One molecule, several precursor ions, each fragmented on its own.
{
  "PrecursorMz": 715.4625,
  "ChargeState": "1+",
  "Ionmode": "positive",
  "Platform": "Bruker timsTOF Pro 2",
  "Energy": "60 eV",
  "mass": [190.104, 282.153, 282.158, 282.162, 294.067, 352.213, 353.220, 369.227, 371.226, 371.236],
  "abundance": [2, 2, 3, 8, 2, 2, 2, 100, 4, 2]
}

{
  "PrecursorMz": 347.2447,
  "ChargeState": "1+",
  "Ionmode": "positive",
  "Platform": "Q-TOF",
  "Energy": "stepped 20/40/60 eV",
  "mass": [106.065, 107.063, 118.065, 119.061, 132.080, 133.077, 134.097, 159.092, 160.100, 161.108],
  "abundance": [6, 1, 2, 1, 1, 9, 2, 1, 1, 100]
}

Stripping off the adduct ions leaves 346.2366 from 715.4625 as [2M+Na]+; 346.2374 from 347.2447 as [M+H]+.
State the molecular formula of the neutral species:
C19H30N4O2
Peak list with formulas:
from the [M+H]+ precursor, 161.108 C10H13N2+, 133.077 C8H9N2+, 106.065 C7H8N+
Structure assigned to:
2-(3-hydroxy-1-{[6-(pyrrolidin-1-yl)pyridin-3-yl]methyl}piperidin-3-yl)-N,N-dimethylacetamide
Top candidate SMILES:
C(=O)(CC1(O)CCCN(Cc2ccc(N3CCCC3)nc2)C1)N(C)C
